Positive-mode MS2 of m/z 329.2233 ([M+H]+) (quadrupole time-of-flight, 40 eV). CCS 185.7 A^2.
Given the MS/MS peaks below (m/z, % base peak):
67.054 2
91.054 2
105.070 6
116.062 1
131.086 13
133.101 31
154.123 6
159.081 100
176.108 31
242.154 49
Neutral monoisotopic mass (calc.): 328.2151. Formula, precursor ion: C20H29N2O2+. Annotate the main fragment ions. 242.154 C16H20NO+; 176.108 C11H14NO+; 159.081 C11H11O+; 154.123 C9H16NO+; 133.101 C10H13+; 131.086 C10H11+; 105.070 C8H9+. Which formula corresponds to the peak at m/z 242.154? C16H20NO+. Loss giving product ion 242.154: C4H9NO. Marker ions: 91.054 = benzyl/tropylium. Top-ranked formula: C20H28N2O2. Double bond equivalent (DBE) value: 8. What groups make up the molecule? amide; alcohol; tertiary amine; benzene ring; pyrrolidine. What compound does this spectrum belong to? N-[(1R,2S)-2-(3-hydroxypyrrolidin-1-yl)cyclopentyl]-7-methyl-2,3-dihydro-1H-indene-4-carboxamide. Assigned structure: Cc1ccc(C(=O)NC2CCCC2N2CCC(O)C2)c2c1CCC2.
